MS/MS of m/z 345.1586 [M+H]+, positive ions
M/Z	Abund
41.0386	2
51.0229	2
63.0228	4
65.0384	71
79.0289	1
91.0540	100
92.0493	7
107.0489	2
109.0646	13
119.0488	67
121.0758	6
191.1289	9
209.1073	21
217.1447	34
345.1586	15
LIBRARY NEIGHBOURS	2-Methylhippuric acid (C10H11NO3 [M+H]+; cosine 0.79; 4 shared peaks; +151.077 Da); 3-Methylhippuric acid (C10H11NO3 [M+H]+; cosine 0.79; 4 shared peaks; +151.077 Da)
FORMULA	C22H20N2O2
PRECURSOR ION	C22H21N2O2+
GROUPS	amide; benzene ring
SMILES	c1ccc(C)c(C(=O)Nc2ccccc2NC(=O)c2ccccc2C)c1
INSTRUMENT	Orbitrap ID-X, MSn scans merged into one pseudo-MS2
COLLISION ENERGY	merged NCE 15/20/40/45/60
